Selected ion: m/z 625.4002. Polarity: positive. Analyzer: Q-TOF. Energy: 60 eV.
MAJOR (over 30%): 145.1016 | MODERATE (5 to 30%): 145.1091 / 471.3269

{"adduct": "[2M+H]+", "formula": "C18H24N4O", "smiles": "Cc1ccc2c(c1)C(NC(=O)NCCCn1ccnc1)C(C)C2", "name": "3-(2,6-dimethyl-2,3-dihydro-1H-inden-1-yl)-1-[3-(1H-imidazol-1-yl)propyl]urea"}
